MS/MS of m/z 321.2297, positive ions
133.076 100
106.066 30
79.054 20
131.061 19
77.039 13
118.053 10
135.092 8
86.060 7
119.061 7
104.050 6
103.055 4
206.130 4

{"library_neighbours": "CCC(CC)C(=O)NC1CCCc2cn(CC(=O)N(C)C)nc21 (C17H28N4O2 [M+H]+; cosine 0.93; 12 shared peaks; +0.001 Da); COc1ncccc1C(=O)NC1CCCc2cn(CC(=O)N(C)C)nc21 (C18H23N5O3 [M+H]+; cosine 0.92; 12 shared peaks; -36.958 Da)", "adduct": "[M+H]+", "candidate_formulas": "C15H33N2O3P (-1.4 ppm), C10H28N10S (+1.6 ppm), C16H33ClN2O2 (-2.0 ppm), C17H28N4O2 (+3.7 ppm), C12H26F2N8 (-7.6 ppm); 12 CHNOPSFCl formulas within 10 ppm", "formula": "C17H28N4O2", "fragments": "133.076 C8H9N2+; 131.061 C8H7N2+; 118.053 C7H6N2+; 106.066 C7H8N+; 79.054 C6H7+", "smiles": "CC(C)CCC(=O)NC1CCCc2cn(CC(=O)N(C)C)nc21", "instrument": "Bruker timsTOF Pro 2", "collision_energy": "60 eV"}
